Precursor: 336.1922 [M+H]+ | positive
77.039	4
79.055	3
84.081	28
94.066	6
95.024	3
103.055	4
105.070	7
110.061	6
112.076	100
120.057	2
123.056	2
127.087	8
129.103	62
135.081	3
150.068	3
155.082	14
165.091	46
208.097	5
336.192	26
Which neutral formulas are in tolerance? C17H25N3O4 (+1.2 ppm), C15H30NO5P (-3.7 ppm), C12H25F4N3O3 (+5.1 ppm), C8H24F3N9S (+6.5 ppm), C14H29N3O4S (-8.8 ppm); 27 CHNOPSFCl formulas within 10 ppm
What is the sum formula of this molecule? C17H25N3O4
Write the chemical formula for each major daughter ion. 165.091 C10H13O2+; 155.082 C7H11N2O2+; 129.103 C6H13N2O+; 112.076 C6H10NO+; 84.081 C5H10N+
Record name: N1-[2-(2,4-dimethoxyphenyl)ethyl]piperidine-1,4-dicarboxamide
Top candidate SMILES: COc1ccc(CCNC(=O)N2CCC(C(N)=O)CC2)c(OC)c1
Which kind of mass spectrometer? Bruker timsTOF Pro 2
Energy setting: stepped 20/40/60 eV
CCS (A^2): 178.6
